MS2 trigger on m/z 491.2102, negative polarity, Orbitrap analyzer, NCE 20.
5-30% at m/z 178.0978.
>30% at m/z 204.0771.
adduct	[M-H]-
formula	C27H29FN4O4
smiles	c1(OC)cc2c(cc1OC)CCN(C(=O)NC(C)C(=O)NCc1ccccn1)C2c1ccc(F)cc1
